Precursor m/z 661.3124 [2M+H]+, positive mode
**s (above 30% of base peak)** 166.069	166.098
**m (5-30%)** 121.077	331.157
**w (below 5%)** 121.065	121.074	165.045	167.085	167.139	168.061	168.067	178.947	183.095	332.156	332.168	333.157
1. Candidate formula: C17H22N4OS
2. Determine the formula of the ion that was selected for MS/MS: C34H45N8O2S2+
3. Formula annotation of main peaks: 331.157 C17H23N4OS+, 166.098 C8H12N3O+, 166.069 C9H12NS+
4. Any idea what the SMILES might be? Cc1csc(C2(NC(=O)C3CCc4[nH]cnc4C3)CCCC2)n1
5. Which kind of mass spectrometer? Bruker timsTOF Pro 2
6. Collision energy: 60 eV
7. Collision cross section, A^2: 246.4
